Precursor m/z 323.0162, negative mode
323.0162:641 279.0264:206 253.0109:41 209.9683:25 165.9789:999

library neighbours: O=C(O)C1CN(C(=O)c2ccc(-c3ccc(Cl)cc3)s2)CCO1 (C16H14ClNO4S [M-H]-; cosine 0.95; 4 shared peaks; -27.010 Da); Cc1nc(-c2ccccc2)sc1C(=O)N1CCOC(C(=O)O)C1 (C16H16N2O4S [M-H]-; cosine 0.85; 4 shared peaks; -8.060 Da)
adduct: [M-H]-
formula: C13H12N2O4S2
fragments: 279.0264 C12H11N2O2S2-; 253.0109 C10H9N2O2S2-; 165.9789 C7H4NS2-
rdbe: 9
smiles: O=C(O)C1CN(C(=O)c2cnc(-c3cccs3)s2)CCO1
name: 4-[2-(thiophen-2-yl)-1,3-thiazole-5-carbonyl]morpholine-2-carboxylic acid
instrument: Bruker timsTOF Pro 2
collision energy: 20/40/60 eV combined
ccs: 176.1
